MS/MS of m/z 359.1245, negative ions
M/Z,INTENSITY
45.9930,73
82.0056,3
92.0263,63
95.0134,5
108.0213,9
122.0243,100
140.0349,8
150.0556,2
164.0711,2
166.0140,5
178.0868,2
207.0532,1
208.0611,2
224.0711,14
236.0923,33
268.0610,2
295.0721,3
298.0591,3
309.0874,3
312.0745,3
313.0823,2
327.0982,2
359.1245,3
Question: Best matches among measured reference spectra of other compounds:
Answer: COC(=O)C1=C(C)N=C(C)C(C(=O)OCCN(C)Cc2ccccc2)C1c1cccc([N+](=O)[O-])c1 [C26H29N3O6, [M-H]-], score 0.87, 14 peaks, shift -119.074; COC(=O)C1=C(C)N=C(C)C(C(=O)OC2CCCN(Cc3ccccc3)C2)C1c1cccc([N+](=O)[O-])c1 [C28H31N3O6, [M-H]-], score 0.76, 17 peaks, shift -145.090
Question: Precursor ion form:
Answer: [M-H]-
Question: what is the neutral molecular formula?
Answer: C18H20N2O6
Question: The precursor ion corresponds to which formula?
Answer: C18H19N2O6-
Question: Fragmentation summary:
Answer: 312.0745 C16H12N2O5-, 236.0923 C12H14NO4-, 224.0711 C14H10NO2-, 122.0243 C6H4NO2-, 108.0213 C6H4O2-, 95.0134 C5H3O2-, 92.0263 C6H4O-, 45.9930 NO2-
Question: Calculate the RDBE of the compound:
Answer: 10
Question: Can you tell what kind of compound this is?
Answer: Hydropyridines
Question: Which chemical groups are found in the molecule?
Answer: ester, methoxy, nitro, benzene ring
Question: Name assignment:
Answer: nitrendipine
Question: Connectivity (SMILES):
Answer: CCOC(=O)C1=C(C)NC(C)=C(C(=O)OC)C1c1cccc([N+](=O)[O-])c1
Question: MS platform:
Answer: Orbitrap ID-X
Question: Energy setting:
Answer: 30% (normalized)
